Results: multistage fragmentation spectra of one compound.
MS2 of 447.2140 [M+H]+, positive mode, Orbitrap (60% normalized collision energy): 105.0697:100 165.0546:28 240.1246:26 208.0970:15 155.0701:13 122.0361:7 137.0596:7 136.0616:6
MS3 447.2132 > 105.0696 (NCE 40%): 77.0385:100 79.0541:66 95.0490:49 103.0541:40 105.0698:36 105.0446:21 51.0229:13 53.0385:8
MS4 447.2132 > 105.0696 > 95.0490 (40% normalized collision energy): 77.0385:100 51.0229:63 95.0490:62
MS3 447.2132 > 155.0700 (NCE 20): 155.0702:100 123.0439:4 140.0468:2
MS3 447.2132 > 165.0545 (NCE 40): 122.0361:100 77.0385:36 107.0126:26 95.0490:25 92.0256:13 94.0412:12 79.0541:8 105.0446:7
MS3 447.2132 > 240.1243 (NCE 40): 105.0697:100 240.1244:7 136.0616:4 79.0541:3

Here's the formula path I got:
C24H27N6O3+ -(C16H18N6O3)-> C8H9+
C24H27N6O3+ -(C15H18N6)-> C9H9O3+
C24H27N6O3+ -(C11H13NO3)-> C13H14N5+
{"formula": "C24H26N6O3", "smiles": "COc1cc(OC)cc(C(=O)NCCn2ncc3c(NCCc4ccccc4)ncnc32)c1"}
